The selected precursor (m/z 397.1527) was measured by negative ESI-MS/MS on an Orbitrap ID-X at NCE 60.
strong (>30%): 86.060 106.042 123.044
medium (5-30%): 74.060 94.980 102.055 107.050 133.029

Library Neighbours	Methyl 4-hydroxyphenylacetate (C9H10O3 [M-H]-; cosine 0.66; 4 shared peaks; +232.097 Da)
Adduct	[M-H]-
Formula	C20H22N4O5
Smiles	C(OC(=O)Cc1ccc(OC(=O)c2ccc(N=C(N)N)cc2)cc1)C(=O)N(C)C
Name	Camostat Mesilate
